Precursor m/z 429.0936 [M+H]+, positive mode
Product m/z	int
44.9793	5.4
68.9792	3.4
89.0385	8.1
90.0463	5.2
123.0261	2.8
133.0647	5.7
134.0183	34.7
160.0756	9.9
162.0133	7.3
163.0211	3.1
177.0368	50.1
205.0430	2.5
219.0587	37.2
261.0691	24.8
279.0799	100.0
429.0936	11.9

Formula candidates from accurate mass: C13H21F5N2O4S2 (+0.1 ppm), C21H20N2O4S2 (-0.3 ppm), C21H17F5O2S (-1.4 ppm), C12H26ClO12P (+3.0 ppm), C13H19ClF2N6O4S (+4.2 ppm); 155 CHNOPSFCl formulas within 5 ppm. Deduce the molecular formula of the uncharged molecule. C21H20N2O4S2. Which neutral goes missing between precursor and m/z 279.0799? C8H6OS. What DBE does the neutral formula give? 13. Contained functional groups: carboxylic acid, amide, methoxy, thioether, benzene ring, thiazole. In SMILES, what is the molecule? COc1ccc(-c2nc(NC(=O)CSc3ccccc3)sc2CCC(=O)O)cc1. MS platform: Orbitrap ID-X, MSn scans merged into one pseudo-MS2. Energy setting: merged NCE 20/40/45/60.
